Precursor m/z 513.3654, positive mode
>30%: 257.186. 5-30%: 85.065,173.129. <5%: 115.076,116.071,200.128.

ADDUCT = [2M+H]+
FORMULA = C13H24N2O3
FRAGMENTS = 257.186 C13H25N2O3+; 200.128 C10H18NO3+; 173.129 C8H17N2O2+; 116.071 C5H10NO2+; 85.065 C5H9O+
SMILES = CC1CN(C(=O)COCC2CCCO2)CC(C)N1
NAME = 1-(3,5-dimethylpiperazin-1-yl)-2-[(oxolan-2-yl)methoxy]ethan-1-one
INSTRUMENT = Bruker timsTOF Pro 2
COLLISION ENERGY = 40 eV
CCS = 229.4
